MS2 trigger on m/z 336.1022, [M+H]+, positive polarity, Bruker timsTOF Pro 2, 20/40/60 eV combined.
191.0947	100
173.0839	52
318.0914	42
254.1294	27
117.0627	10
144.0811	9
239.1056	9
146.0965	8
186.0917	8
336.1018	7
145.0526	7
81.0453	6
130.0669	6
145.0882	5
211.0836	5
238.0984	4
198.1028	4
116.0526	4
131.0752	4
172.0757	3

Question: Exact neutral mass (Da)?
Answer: 335.0940
Question: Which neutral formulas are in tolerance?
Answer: C15H17N3O4S (+2.8 ppm), C12H16ClF2N5O2 (-3.4 ppm), C10H15F2N7O2S (-8.0 ppm), C12H18F5NO2S (-8.7 ppm), C20H17NO2S (-9.2 ppm); 78 CHNOPSFCl formulas within 10 ppm
Question: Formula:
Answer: C15H17N3O4S
Question: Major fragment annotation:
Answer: 318.0914 C15H16N3O3S+; 191.0947 C11H13NO2+; 173.0839 C11H11NO+
Question: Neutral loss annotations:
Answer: H2O (water) to 318.0914
Question: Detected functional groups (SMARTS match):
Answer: carboxylic acid; aniline nitrogen; sulfonamide; benzene ring; pyrazole
Question: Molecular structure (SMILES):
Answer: Cn1nccc1S(=O)(=O)Nc1cc2c(cc1C(=O)O)CCCC2
